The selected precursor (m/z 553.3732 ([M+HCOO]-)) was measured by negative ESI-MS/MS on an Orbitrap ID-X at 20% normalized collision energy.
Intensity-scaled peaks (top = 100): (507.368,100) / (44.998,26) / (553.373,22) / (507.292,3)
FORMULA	C30H52O6
NAME	Fasciculol C
SMILES	CC(C)(O)C(O)CCC(CO)C1CCC2(C)C3=C(CC(O)C12C)C1(C)CC(O)C(O)C(C)(C)C1CC3
